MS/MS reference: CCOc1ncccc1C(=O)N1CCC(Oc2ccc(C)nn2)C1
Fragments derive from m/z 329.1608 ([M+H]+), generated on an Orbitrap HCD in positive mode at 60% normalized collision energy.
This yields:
abundant (over 30%): m/z 140.0339
less abundant (5 to 30%): m/z 70.0648 [C4H8N+], 111.0549 [C5H7N2O+], 112.0389 [C5H6NO2+], 122.0233 [C6H4NO2+], 122.0596 [C7H8NO+], 124.0389 [C6H6NO2+], 150.0546 [C8H8NO2+], 168.0653
low abundance (up to 5%): m/z 80.0491 [C5H6N+]
